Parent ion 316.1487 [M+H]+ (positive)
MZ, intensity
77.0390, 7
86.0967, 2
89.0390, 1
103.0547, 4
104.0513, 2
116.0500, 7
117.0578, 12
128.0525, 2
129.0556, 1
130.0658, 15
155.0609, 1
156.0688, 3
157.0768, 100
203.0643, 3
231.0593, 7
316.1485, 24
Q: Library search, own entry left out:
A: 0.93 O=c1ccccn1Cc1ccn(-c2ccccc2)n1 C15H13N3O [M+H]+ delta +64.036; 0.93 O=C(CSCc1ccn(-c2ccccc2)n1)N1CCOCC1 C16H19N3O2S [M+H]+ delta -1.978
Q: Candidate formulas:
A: C11H20F3N3O4 (+2.6 ppm), C17H21N3OS (+2.8 ppm), C12H21F4N3S (+7.0 ppm); 35 CHNOPSFCl formulas within 10 ppm
Q: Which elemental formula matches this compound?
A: C17H21N3OS
Q: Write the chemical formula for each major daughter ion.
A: 231.0593 C12H11N2OS+, 157.0768 C10H9N2+, 77.0390 C6H5+
Q: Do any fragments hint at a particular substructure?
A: 77.0390 = phenyl
Q: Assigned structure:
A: O=C(CSCc1ccn(-c2ccccc2)n1)N1CCCCC1
Q: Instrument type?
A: Bruker timsTOF Pro 2
Q: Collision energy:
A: 20/40/60 eV combined
Q: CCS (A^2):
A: 173.8
